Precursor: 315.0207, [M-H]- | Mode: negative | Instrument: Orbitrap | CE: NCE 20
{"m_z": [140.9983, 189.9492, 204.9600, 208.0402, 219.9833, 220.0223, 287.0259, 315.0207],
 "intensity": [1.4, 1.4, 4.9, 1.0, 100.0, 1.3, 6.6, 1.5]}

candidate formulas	C14H9F4O2P (+1.1 ppm), C12H13ClN2O4S (-1.5 ppm), C11H10F5O3P (-2.5 ppm), C13H5F5N2O2 (+2.7 ppm), C12H19Cl2FS2 (-3.0 ppm); 48 CHNOPSFCl formulas within 5 ppm
formula	C12H13ClN2O4S
fragments	287.0259 C11H12ClN2O3S-; 219.9833 C7H7ClNO3S-
neutral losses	CO (carbon monoxide) to 287.0259
rdbe	7
smiles	c1oncc1CCNS(=O)(=O)c1ccc(OC)c(Cl)c1
